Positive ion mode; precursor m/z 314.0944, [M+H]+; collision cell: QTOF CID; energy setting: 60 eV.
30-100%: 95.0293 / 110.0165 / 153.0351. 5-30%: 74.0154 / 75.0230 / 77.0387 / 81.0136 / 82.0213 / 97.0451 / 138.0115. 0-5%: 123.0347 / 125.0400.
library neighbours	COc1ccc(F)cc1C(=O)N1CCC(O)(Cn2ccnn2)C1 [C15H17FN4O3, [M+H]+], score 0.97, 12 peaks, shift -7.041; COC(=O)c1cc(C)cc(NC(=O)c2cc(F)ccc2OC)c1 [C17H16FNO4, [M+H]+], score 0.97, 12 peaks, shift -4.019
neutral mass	313.0863
formula	C16H12FN3O3
fragments	153.0351 C8H6FO2+; 125.0400 C7H6FO+; 97.0451 C6H6F+; 95.0293 C6H4F+; 82.0213 C5H3F+; 81.0136 C5H2F+; 77.0387 C6H5+; 75.0230 C6H3+
diagnostic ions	77.0387 = phenyl
smiles	COc1ccc(F)cc1C(=O)Nc1cccc(-c2nnco2)c1
